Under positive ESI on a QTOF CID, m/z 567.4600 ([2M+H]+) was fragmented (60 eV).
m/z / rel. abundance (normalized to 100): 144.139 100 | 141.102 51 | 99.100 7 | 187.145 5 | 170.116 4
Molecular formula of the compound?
C15H29N3O2
Annotate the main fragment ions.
187.145 C9H19N2O2+; 170.116 C9H16NO2+; 144.139 C8H18NO+; 141.102 C7H13N2O+
Resolved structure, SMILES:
NCC1CCC(NC(=O)N2CCCC(CCO)CC2)C1
